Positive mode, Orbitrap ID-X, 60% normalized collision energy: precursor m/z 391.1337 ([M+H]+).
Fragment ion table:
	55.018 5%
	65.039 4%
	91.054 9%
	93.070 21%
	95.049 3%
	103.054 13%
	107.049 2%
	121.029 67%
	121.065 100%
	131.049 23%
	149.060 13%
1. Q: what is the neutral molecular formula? C19H22N2O5S
2. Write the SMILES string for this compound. c1cc(OC)c(NC(=O)c2ccccc2OCC)cc1N1CCCS1(=O)=O
